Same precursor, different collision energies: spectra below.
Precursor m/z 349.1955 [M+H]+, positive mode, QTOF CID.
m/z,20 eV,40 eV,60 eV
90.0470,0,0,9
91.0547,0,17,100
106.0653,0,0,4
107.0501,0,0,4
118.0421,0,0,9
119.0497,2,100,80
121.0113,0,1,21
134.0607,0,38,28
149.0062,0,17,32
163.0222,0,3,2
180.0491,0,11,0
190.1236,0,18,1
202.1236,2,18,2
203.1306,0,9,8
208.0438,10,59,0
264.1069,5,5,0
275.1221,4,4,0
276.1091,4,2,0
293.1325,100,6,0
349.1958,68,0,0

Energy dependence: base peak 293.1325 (C15H21N2O2S+) at low CE -> 91.0547 (C7H7+) at high CE.
What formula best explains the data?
C19H28N2O2S
Structure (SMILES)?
CC(C)(C)NC(=O)CSCc1cccc(C(=O)N2CCCCC2)c1
